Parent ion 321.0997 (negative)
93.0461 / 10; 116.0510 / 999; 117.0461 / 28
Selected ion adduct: [M-H]-. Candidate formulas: C11H19ClF4N2O2 (-0.4 ppm), C17H14N4O3 (+1.2 ppm), C11H21F3O5S (+2.5 ppm), C10H11FN10O2 (+6.0 ppm), C15H11FN8 (-6.5 ppm); 62 CHNOPSFCl formulas within 10 ppm. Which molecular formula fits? C17H14N4O3. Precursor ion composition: C17H13N4O3-. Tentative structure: COC(=O)c1cc(C(=O)Nc2ccncc2)n(-c2ccccc2)n1. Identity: methyl 1-phenyl-5-[(pyridin-4-yl)carbamoyl]-1H-pyrazole-3-carboxylate. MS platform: Bruker timsTOF Pro 2. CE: 60 eV. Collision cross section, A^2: 180.8.
